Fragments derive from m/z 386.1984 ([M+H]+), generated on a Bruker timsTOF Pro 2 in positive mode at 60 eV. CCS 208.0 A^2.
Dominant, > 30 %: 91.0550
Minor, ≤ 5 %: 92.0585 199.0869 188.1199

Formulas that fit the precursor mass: C23H23N5O (+2.2 ppm), C15H33ClN3O4P (+3.6 ppm), C14H26F3N5O4 (-6.7 ppm), C16H30ClF2N3O3 (-8.4 ppm); 57 CHNOPSFCl formulas within 10 ppm
Molecular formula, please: C23H23N5O
What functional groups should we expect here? amide; benzene ring; pyrazole
Propose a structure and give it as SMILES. Cc1ccccc1-c1cc(NC(=O)c2cnn(Cc3ccccc3)c2C)n(C)n1
